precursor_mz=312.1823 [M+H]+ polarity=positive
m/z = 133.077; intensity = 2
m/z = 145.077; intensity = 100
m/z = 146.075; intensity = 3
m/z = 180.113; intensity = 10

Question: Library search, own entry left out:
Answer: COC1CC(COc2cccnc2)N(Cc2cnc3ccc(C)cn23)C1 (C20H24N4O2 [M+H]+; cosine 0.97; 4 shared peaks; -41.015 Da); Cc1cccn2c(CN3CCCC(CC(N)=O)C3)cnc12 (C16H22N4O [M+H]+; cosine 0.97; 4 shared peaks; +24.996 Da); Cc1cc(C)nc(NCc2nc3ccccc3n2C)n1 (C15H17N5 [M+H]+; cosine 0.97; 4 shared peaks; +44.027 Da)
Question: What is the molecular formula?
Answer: C17H21N5O
Question: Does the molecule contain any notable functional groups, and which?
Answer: secondary amine; pyridine; imidazole
Question: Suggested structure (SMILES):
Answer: Cc1ccn2c(CNC3CCOC3c3nccn3C)cnc2c1
Question: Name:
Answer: (2S,3S)-2-(1-methyl-1H-imidazol-2-yl)-N-({7-methylimidazo[1,2-a]pyridin-3-yl}methyl)oxolan-3-amine
Question: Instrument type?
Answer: Bruker timsTOF Pro 2
Question: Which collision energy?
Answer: 20 eV
Question: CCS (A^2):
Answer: 246.9
